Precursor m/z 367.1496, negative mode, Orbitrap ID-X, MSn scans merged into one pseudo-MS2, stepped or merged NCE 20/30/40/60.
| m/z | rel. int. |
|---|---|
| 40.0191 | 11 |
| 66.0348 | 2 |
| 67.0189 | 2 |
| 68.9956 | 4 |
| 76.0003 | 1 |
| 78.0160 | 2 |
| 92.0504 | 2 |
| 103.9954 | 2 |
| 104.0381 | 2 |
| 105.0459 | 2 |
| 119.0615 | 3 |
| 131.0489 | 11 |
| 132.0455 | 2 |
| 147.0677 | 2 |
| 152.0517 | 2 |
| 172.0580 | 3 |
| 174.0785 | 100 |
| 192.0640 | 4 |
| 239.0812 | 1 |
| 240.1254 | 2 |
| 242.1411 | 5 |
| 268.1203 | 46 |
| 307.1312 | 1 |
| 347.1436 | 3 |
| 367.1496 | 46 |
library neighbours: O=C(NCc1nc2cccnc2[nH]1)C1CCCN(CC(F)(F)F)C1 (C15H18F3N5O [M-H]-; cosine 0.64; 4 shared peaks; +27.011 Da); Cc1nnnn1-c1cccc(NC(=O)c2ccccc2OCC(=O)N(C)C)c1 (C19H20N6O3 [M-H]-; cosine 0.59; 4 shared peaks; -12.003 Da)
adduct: [M-H]-
candidate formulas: C16H19F3N6O (-1.0 ppm), C20H29ClO2S (-2.2 ppm), C15H23F3N2O5 (+2.6 ppm), C17H24N2O7 (-4.0 ppm), C18H28ClF3S (+4.5 ppm); 39 CHNOPSFCl formulas within 5 ppm
formula: C16H19F3N6O
precursor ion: C16H18F3N6O-
groups: amide, piperidine, pyrazole, trifluoromethyl
smiles: Cn1nccc1-c1ccc(N2CCC(C(=O)NCC(F)(F)F)CC2)nn1
